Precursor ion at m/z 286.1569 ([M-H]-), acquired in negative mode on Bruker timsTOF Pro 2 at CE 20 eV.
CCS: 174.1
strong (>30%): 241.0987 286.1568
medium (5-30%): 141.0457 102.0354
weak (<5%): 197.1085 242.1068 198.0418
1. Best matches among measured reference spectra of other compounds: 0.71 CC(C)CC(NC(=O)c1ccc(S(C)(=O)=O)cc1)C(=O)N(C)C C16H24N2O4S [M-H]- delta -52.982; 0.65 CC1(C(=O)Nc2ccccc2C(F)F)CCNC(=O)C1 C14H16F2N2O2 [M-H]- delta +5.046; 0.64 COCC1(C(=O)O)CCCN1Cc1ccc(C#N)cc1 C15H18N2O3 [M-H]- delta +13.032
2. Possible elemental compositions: C13H22FN3O3 (-1.2 ppm), C7H23FN7O2P (+2.4 ppm), C16H21N3O2 (+2.8 ppm), C13H25N3O2S (-9.0 ppm); 15 CHNOPSFCl formulas within 10 ppm
3. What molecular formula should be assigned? C16H21N3O2
4. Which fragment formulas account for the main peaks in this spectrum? 241.0987 C14H13N2O2-, 141.0457 C9H5N2-, 102.0354 C7H4N-
5. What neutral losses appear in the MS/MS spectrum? C2H7N (dimethylamine or ethylamine) to 241.0987
6. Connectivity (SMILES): CC(C)CC(NC(=O)c1ccc(C#N)cc1)C(=O)N(C)C
